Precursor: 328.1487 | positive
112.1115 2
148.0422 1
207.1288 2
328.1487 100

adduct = [M+H]+
neutral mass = 327.1417
candidate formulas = C15H22FN3O2S (-0.8 ppm), C13H24F2NO4P (+1.0 ppm), C13H16F3N7 (-1.5 ppm), C9H22ClN7O4 (-2.3 ppm); 20 CHNOPSFCl formulas within 5 ppm
formula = C15H22FN3O2S
smiles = O=S(=O)(NCCN1CCN(c2ccc(F)cc2)CC1)C1CC1
instrument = Orbitrap ID-X
collision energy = NCE 20
